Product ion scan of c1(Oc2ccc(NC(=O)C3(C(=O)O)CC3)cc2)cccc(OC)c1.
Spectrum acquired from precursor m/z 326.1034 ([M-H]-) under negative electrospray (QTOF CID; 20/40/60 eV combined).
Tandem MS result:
+++, over 30%:
214.0876 [C13H12NO2-]	282.1143 [C17H16NO3-]
++, 5 to 30%:
107.0381 [C6H5NO-]	134.0251 [C7H4NO2-]	175.0640 [C10H9NO2-]	226.0513 [C13H8NO3-]	326.1036 [C18H16NO5-]
+, up to 5%:
174.0560 [C10H8NO2-]	199.0648 [C12H9NO2-]
Ion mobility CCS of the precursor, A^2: 187.4
